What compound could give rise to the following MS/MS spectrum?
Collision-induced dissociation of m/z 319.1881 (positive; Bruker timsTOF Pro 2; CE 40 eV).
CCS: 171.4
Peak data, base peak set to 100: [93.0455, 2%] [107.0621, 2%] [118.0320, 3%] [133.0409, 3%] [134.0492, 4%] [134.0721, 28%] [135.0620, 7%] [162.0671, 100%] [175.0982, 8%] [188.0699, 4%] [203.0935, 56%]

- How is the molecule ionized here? [M+H]+
- Candidate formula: C15H22N6O2
- Suggested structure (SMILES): Cc1nn(C)c(-n2ccnc2C)c1C(=O)N(CC(N)=O)C(C)C
